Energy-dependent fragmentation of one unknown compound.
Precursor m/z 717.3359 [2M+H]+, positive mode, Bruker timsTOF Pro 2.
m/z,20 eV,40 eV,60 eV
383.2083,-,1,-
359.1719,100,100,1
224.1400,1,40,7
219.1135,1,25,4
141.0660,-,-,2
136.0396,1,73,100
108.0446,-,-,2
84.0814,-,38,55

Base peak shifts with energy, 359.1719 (C18H23N4O4+) first, then 136.0396 (C7H6NO2+) at the top of the ramp.
{"fragments": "359.1719 C18H23N4O4+, 224.1400 C11H18N3O2+, 219.1135 C12H15N2O2+, 136.0396 C7H6NO2+, 84.0814 C5H10N+", "formula": "C18H22N4O4", "smiles": "Cc1nc(O)ccc1C(=O)N1CCCCC1c1nnc(C2CCCO2)o1"}
